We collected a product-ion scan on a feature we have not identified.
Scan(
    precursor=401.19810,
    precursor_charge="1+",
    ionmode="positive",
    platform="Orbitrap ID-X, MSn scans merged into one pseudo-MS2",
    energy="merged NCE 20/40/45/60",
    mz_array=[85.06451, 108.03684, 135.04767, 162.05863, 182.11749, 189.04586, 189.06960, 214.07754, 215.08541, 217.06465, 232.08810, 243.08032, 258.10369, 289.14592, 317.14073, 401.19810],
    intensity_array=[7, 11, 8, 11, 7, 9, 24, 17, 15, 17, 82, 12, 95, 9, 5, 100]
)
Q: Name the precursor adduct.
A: [M+H]+
Q: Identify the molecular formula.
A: C21H25FN4O3
Q: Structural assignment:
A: C1(C(=O)N(C)C2CN(c3ncnc(-c4ccc(OC)cc4)c3F)C2)CCCCO1
